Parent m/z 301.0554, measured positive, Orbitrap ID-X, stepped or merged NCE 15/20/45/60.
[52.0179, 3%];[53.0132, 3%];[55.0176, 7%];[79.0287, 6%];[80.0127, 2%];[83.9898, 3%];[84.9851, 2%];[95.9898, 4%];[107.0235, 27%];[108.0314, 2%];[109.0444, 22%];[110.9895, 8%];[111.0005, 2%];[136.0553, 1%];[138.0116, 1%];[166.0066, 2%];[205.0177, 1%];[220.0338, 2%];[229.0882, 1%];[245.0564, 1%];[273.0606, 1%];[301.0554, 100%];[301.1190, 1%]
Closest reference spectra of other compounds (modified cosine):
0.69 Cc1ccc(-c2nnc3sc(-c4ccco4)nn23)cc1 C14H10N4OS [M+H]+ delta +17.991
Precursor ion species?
[M+H]+
Possible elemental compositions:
C12H12O9 (0.0 ppm), C14H9FN4OS (0.0 ppm), C8H8F4N4O4 (-0.1 ppm), C14H15ClFO2P (-0.3 ppm), C13H16O4S2 (-2.9 ppm); 30 CHNOPSFCl formulas within 5 ppm
Formula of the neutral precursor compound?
C14H9FN4OS
Top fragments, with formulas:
109.0444 C7H6F+
Inferred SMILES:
Fc1ccc(Cc2nnc3sc(-c4ccco4)nn23)cc1
